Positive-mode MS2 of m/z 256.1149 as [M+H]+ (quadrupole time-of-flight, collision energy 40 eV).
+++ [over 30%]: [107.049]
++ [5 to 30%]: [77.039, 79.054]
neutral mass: 255.1071
formula: C13H15F2NO2
precursor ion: C13H16F2NO2+
diagnostic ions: 77.039 = phenyl
groups: amide, phenol, benzene ring
smiles: CC1C(C(=O)N(C)Cc2cccc(O)c2)C1(F)F
